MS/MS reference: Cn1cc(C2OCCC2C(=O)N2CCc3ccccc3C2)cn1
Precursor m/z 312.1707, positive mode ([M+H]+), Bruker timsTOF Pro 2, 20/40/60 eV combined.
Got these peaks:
| m/z | rel. int. |
|---|---|
| 312.171 | 999 |
| 142.065 | 669 |
| 160.076 | 413 |
| 115.055 | 260 |
| 117.069 | 179 |
| 132.081 | 87 |
| 116.052 | 85 |
| 140.050 | 57 |
| 91.055 | 46 |
| 95.061 | 39 |
| 105.070 | 38 |
